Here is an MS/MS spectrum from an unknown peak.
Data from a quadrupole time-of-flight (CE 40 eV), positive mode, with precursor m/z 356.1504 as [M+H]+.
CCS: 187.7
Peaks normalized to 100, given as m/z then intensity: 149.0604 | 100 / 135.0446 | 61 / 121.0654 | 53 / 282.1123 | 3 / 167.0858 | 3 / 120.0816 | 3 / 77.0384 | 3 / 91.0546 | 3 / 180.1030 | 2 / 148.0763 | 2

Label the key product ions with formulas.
149.0604 C9H9O2+; 135.0446 C8H7O2+; 121.0654 C8H9O+
Write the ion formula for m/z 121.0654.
C8H9O+
Signature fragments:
135.0446 = methylenedioxybenzyl or methoxybenzoyl; 91.0546 = benzyl/tropylium; 77.0384 = phenyl
Identify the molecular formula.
C20H21NO5
Structural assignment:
COC(=O)c1ccc(CN(C)C(=O)CCc2ccc3c(c2)OCO3)cc1
Identify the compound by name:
methyl 4-{[3-(1,3-dioxaindan-5-yl)-N-methylpropanamido]methyl}benzoate
